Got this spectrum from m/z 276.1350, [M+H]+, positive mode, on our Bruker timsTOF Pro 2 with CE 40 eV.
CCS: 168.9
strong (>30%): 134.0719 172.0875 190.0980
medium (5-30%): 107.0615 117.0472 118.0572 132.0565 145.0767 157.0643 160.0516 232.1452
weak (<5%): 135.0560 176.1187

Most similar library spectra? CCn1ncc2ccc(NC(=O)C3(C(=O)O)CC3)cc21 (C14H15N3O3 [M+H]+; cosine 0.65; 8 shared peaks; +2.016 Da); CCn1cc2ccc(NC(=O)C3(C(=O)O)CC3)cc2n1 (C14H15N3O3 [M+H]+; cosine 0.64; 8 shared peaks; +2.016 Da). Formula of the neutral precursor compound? C14H17N3O3. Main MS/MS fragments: 190.0980 C10H12N3O+, 172.0875 C10H10N3+, 134.0719 C7H8N3+. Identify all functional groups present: carboxylic acid; amide; benzene ring; pyrazole. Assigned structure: CC(C(=O)O)C(=O)Nc1ccc2cn(C(C)C)nc2c1. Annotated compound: 2-methyl-2-{[2-(propan-2-yl)-2H-indazol-6-yl]carbamoyl}acetic acid.
